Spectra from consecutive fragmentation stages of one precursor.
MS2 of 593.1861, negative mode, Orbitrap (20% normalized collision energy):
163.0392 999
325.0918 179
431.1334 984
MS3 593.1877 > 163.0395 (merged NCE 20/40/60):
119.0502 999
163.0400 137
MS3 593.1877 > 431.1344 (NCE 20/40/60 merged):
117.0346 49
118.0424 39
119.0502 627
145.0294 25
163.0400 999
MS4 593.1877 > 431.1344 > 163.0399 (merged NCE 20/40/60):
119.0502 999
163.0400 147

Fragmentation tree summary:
C28H33O14- -(C19H26O11)-> C9H7O3-
C28H33O14- -(C6H10O5)-> C22H23O9- -(C13H16O6)-> C9H7O3-
1. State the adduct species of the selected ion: [M-H]-
2. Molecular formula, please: C28H34O14
3. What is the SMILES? C(=Cc1ccc(OC2OC(CO)C(O)C(O)C2O)cc1)C(=O)OCc1ccc(OC2OC(CO)C(O)C(O)C2O)cc1
4. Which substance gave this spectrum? Shancigusin I
